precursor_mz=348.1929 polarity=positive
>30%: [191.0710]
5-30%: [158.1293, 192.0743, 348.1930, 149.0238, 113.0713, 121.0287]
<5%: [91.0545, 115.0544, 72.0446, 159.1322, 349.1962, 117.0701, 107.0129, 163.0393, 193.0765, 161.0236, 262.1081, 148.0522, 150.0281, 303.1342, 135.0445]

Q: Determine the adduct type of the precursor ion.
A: [M+H]+
Q: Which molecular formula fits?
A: C18H25N3O4
Q: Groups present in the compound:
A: amide; phenol; urea; benzene ring; piperazine
Q: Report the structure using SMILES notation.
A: CN(C)C(=O)N1CCN(C(=O)c2ccc3c(c2O)OC(C)(C)C3)CC1
Q: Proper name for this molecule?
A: 4-(7-hydroxy-2,2-dimethyl-2,3-dihydro-1-benzofuran-6-carbonyl)-N,N-dimethylpiperazine-1-carboxamide
Q: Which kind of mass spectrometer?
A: Bruker timsTOF Pro 2
Q: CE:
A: stepped 20/40/60 eV
Q: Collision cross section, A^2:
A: 187.0
